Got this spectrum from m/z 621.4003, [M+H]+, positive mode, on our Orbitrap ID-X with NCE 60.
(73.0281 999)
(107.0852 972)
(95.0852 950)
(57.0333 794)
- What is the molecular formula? C35H56O9
- Molecule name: Cimigenol 3-O-beta-D-xylopyranoside
- Structure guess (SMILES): CC1CC2OC3(OC2C(C)(C)O)C1C1(C)CCC24CC25CCC(OC2OCC(O)C(O)C2O)C(C)(C)C5CCC4C1(C)C3O
- Typical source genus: Actaea
